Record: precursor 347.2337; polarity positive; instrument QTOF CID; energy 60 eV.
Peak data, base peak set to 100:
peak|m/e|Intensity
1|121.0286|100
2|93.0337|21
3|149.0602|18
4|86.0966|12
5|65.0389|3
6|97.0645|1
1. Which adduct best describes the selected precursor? [M+H]+
2. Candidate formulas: C20H30N2O3 (+2.3 ppm), C18H27FN6 (-4.9 ppm), C14H31N6O2P (+5.2 ppm); 19 CHNOPSFCl formulas within 10 ppm
3. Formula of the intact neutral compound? C20H30N2O3
4. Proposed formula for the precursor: C20H31N2O3+
5. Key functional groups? amide, tertiary amine, benzene ring, piperidine
6. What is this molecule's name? 4-ethoxy-N-{[4-(piperidin-1-yl)oxan-4-yl]methyl}benzamide
7. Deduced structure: CCOc1ccc(C(=O)NCC2(N3CCCCC3)CCOCC2)cc1
